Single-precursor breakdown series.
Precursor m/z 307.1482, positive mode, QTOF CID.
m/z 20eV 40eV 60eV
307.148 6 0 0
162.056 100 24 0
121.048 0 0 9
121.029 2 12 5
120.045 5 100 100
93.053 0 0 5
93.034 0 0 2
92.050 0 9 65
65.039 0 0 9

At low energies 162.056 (C9H8NO2+) dominates the spectrum; 120.045 (C7H6NO+) does so at high energies.
ADDUCT: [M+H]+
FRAGMENTS: 162.056 C9H8NO2+, 120.045 C7H6NO+, 92.050 C6H6N+
FORMULA: C16H22N2O2S
SMILES: c1(NC(C)=O)ccc(C(=O)NC2CCCCC2SC)cc1
